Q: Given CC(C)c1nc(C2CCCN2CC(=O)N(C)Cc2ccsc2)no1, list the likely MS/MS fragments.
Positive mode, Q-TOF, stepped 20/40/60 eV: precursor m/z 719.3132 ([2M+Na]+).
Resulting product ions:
#peak_mz  Relative intensity  assignment
82.066  0.05  C5H8N+
97.011  0.04  C5H5S+
237.106  0.44  C12H17N2OS+
371.151  1.00  C17H24N4NaO2S+
